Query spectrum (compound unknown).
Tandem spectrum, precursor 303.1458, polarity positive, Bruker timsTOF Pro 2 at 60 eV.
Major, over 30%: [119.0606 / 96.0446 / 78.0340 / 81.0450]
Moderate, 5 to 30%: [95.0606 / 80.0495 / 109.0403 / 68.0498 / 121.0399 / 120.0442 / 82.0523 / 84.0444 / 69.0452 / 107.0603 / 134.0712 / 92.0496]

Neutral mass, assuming [M+H]+: 303.1458 - 1.0073 = 302.1385 Da.
Exam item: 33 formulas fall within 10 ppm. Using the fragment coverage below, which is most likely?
C12H19FN4O4 -1.7 ppm, 100%
C15H18N4O3 +2.1 ppm, 100%
C10H19ClN8O +4.9 ppm, 100%
Tied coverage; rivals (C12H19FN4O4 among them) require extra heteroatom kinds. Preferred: C15H18N4O3, +2.1 ppm, RDBE 9.
Annotated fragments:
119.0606 C7H7N2+, loss of C8H12N2O3
96.0446 C5H6NO+, loss of C10H13N3O2
95.0606 C5H7N2+, loss of C10H12N2O3
81.0450 C4H5N2+, loss of C11H14N2O3
80.0495 C5H6N+, loss of C10H13N3O3
78.0340 C5H4N+, loss of C10H15N3O3
68.0498 C4H6N+, loss of C11H13N3O3
Bond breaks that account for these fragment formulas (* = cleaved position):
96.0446 *Oc1cccnc1
95.0606 *CC(*)c1ncc[nH]1
81.0450 *C(*)c1ncc[nH]1
80.0495 *c1cccnc1
Assigned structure COC1CC(c2ncc[nH]2)N(C(=O)COc2cccnc2)C1; molecular formula C15H18N4O3.
